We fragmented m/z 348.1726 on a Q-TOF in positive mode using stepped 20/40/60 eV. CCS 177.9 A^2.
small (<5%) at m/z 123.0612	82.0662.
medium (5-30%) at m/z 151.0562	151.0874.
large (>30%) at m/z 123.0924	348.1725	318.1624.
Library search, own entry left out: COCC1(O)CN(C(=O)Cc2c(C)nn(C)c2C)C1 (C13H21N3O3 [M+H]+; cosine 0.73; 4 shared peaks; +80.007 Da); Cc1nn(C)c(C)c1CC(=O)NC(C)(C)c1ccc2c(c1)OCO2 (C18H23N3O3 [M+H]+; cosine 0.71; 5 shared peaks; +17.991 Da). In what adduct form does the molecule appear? [M+H]+. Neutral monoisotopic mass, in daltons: 347.1645. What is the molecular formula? C18H22FN3O3. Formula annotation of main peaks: 318.1624 C17H21FN3O2+, 151.0562 C9H8FO+, 123.0612 C8H8F+. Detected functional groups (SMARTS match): amide; benzene ring; pyrazole; aryl fluoride. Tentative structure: Cc1nn(C)c(C)c1CC(=O)NCCc1cc(F)cc2c1OCOC2.
